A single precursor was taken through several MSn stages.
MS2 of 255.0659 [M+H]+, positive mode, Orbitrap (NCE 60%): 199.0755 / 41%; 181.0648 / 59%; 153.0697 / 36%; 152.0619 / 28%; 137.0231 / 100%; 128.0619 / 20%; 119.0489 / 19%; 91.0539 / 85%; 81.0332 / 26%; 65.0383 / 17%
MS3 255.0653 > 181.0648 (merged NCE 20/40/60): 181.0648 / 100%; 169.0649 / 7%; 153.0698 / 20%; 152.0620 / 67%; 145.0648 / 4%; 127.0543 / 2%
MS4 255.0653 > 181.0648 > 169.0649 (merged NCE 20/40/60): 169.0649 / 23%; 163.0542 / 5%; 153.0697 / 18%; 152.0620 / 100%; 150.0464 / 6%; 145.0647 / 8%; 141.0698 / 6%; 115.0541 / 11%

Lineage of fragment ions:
C15H11O4+ -(C2H2O3)-> C13H9O+ -(C)-> C12H9O+
1. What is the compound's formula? C15H10O4
2. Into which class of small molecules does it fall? Aurone flavonoids
3. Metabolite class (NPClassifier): Shikimates and Phenylpropanoids / Flavonoids / Aurones
4. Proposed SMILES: O=C1C(=Cc2ccc(O)cc2)Oc2cc(O)ccc21
5. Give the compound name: Hispidol
6. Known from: Retama raetam, Glycine max
